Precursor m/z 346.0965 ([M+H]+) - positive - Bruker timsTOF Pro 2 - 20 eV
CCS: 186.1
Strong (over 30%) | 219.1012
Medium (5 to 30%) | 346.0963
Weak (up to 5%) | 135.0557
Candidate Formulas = C10H16ClN9OS (+1.5 ppm), C17H16ClN3O3 (+3.5 ppm), C10H19NO12 (-4.4 ppm), C10H21ClFN5OS2 (+9.3 ppm); 85 CHNOPSFCl formulas within 10 ppm
Formula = C17H16ClN3O3
Smiles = COc1cnccc1-c1noc(C(C)(C)Oc2ccc(Cl)cc2)n1
Name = 4-{5-[2-(4-chlorophenoxy)propan-2-yl]-1,2,4-oxadiazol-3-yl}-3-methoxypyridine
